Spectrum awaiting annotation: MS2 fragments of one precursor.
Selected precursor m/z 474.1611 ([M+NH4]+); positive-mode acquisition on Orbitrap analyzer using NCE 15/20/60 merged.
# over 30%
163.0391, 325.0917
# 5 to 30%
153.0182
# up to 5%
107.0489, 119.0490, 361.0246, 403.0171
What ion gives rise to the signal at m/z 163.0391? C9H7O3+. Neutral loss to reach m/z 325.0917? C5H11NO4. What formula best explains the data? C20H24O12. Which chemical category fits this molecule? Coumarin glycosides. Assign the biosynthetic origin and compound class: Shikimates and Phenylpropanoids > Coumarins. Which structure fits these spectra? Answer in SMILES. O=c1ccc2ccc(OC3OC(COC4OCC(O)(CO)C4O)C(O)C(O)C3O)cc2o1. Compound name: apiosylskimmin. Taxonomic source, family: Apiaceae.
